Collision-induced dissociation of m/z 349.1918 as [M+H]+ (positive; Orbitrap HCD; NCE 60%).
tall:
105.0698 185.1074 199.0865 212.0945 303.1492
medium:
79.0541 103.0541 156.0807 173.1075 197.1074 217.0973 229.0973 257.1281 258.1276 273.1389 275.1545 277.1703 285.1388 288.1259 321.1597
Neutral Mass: 348.1838
Precursor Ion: C22H25N2O2+
Fragments: 212.0945 C13H12N2O+, 185.1074 C12H13N2+, 105.0698 C8H9+
Formula: C22H24N2O2
Rdbe: 12
Groups: ester, benzene ring, pyridine
Smiles: CCOC(=O)c1cnc2c(C)cc(C)cc2c1NCCc1ccccc1
